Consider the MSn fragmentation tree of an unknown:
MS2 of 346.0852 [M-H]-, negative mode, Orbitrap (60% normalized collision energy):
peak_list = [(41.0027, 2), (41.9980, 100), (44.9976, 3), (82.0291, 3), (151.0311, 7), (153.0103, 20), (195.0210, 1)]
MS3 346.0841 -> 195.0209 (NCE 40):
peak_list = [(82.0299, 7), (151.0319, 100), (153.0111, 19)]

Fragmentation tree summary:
C18H17ClNO4- -(C8H9NO2)-> C10H8ClO2-
{"formula": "C18H18ClNO4", "smiles": "O(Cc1ccccc1)C(=O)NCC(CC(=O)O)c1ccc(Cl)cc1"}
